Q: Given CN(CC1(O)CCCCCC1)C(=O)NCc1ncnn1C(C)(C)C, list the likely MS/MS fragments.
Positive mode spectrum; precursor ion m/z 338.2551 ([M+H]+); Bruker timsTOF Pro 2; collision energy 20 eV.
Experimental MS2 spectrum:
- +++, above 30% of base peak: 140.1436 [C9H18N+] 158.1544 [C9H20NO+] 264.1822 [C13H22N5O+] 320.2448 [C17H30N5O+]
- ++, 5-30%: 99.0669 [C3H7N4+] 125.0462 [C4H5N4O+] 156.0883 [C5H10N5O+] 181.1088 [C8H13N4O+] 282.1928 [C13H24N5O2+] 338.2555 [C17H32N5O2+]
- +, below 5%: 166.1233 [C10H16NO+] 207.1608
Ion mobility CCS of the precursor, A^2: 187.6
